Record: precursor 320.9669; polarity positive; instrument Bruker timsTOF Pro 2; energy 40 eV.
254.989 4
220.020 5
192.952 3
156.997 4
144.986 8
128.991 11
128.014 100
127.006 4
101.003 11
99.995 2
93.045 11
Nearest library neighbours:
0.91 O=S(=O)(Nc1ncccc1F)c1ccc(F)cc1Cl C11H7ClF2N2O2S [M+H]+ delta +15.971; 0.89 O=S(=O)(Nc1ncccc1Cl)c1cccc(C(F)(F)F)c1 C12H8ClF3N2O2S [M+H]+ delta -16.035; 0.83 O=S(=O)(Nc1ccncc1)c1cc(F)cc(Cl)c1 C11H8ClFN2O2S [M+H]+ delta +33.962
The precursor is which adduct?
[M+H]+
Formulas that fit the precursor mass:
C11H7Cl2FN2O2S (+2.2 ppm), C10H10ClN2O2PS2 (-4.3 ppm), C10H2F2O10 (-6.2 ppm), C6H7ClF2N4O3S2 (-6.2 ppm); 74 CHNOPSFCl formulas within 10 ppm
Chemical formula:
C11H7Cl2FN2O2S
Determine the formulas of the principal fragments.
128.991 C6H3ClF+; 127.006 C5H4ClN2+; 93.045 C5H5N2+
What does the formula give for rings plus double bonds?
8
Predicted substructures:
sulfonamide, benzene ring, pyridine, aryl fluoride, aryl chloride
Give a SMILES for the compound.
c1(Cl)cccnc1NS(=O)(=O)c1ccc(F)cc1Cl
